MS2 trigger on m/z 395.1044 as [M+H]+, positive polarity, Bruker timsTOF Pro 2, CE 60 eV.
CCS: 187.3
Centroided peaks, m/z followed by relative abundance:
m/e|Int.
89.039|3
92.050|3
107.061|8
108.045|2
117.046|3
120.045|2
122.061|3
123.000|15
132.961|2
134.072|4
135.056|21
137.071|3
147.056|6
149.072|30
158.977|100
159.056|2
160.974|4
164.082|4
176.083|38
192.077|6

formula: C18H20Cl2N4O2
groups: alcohol, tertiary amine, aniline nitrogen, benzene ring, furan, pyrimidine, aryl chloride
smiles: Cc1oc2nc(CN(CCO)Cc3ccc(Cl)c(Cl)c3)nc(N)c2c1C
name: 2-[({4-amino-5,6-dimethylfuro[2,3-d]pyrimidin-2-yl}methyl)[(3,4-dichlorophenyl)methyl]amino]ethan-1-ol
